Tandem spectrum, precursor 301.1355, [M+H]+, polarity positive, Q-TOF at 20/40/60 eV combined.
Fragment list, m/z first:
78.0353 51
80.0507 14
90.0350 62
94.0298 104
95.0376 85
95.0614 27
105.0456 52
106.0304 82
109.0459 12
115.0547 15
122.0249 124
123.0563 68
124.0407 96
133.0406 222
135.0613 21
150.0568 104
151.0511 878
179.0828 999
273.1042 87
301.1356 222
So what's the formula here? C17H17FN2O2. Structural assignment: CCOc1ccc(C(=O)N2CCC2c2ccc(F)cc2)cn1.
